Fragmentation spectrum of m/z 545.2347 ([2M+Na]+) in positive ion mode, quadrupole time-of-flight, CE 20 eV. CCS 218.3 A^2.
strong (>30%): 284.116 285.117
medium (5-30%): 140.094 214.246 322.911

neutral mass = 261.1226
formula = C12H15N5O2
name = (2R,6R)-2-methyl-6-[3-(5-methylpyrimidin-4-yl)-1,2,4-oxadiazol-5-yl]morpholine
smiles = c1ncnc(-c2noc(C3CNCC(C)O3)n2)c1C
